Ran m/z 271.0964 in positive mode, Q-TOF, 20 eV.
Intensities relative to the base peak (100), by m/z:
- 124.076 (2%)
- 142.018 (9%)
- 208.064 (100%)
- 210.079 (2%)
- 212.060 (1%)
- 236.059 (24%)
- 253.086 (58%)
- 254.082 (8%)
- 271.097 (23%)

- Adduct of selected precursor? [M+H]+
- Neutral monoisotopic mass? 270.0884
- What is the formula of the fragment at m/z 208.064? C10H11ClN3+
- What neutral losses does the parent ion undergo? H2O (water) to 253.086
- What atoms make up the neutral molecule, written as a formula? C11H15ClN4O2
- What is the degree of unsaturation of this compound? 6
- functional_groups: amide, alcohol, piperidine, pyrimidine, aryl chloride
- Molecular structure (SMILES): NC(=O)CC1(O)CCCN(c2ncc(Cl)cn2)C1
